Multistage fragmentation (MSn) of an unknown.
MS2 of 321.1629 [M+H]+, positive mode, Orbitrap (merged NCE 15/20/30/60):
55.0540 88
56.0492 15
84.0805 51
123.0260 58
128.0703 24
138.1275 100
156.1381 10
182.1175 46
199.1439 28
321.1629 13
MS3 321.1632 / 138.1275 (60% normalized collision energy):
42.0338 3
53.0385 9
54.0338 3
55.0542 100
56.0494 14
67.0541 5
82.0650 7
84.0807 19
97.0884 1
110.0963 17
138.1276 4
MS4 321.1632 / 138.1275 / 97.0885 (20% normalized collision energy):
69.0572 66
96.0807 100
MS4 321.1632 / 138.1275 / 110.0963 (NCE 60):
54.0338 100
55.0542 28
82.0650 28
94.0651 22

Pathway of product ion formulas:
C17H25N2O2S+, minus C8H9NO2S gives C9H16N+, minus C3H5 gives C6H11N+
C17H25N2O2S+, minus C8H9NO2S gives C9H16N+, minus C2H4 gives C7H12N+
Determine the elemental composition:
C17H24N2O2S
Identify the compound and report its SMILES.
O=C(NC1CC1c1ccsc1)N1CCC(OC2CCC2)CC1
Known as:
rac-4-cyclobutoxy-N-[(1R,2S)-2-(thiophen-3-yl)cyclopropyl]piperidine-1-carboxamide
